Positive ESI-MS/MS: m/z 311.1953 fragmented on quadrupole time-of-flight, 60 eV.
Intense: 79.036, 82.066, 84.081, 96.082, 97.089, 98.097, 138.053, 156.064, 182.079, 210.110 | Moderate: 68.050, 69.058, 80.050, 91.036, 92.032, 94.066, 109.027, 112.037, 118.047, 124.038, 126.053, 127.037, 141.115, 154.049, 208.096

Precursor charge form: [M+H]+
What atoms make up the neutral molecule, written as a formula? C14H25F3N2O2
Any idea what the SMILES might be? CC1COCCN1C1CCN(CC(C)(O)C(F)(F)F)CC1
